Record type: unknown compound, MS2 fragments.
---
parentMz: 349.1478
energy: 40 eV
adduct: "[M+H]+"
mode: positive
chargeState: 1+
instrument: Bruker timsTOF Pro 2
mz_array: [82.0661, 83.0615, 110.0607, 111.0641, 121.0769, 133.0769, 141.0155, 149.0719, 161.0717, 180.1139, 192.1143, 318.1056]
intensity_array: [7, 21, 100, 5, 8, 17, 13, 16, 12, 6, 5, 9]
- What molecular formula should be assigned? C17H18F2N4O2
- Inferred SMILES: CN1C(=O)CC(CNC(=O)c2cccc(F)c2F)C1c1nccn1C
